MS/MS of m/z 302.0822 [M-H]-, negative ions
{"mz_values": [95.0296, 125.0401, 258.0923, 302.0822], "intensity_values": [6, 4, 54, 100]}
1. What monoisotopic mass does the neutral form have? 303.0907
2. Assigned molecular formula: C16H14FNO4
3. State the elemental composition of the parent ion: C16H13FNO4-
4. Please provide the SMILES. COc1ccc(F)cc1C(=O)NCc1ccc(C(=O)O)cc1
5. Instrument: Orbitrap ID-X
6. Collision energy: NCE 20%
